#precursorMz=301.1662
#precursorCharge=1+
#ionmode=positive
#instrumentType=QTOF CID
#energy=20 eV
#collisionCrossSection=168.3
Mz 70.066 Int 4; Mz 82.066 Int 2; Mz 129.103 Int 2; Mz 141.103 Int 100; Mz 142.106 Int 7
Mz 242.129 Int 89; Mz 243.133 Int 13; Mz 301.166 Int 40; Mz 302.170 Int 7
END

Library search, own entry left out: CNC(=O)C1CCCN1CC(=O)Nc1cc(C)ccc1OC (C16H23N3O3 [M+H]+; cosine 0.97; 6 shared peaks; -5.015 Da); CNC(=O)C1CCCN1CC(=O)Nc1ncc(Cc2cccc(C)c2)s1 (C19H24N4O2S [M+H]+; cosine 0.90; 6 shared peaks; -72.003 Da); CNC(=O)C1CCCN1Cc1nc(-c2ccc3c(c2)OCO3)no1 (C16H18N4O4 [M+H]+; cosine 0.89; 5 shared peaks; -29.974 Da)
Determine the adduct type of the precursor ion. [M+H]+
Candidate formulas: C16H20N4O2 (+1.0 ppm), C11H23F3N4S (-2.1 ppm), C10H22F2N4O4 (-6.6 ppm), C14H19F3N4 (+9.1 ppm); 27 CHNOPSFCl formulas within 10 ppm
What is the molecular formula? C16H20N4O2
Putative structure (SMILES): CNC(=O)C1CCCN1CCC(=O)Nc1ccccc1C#N
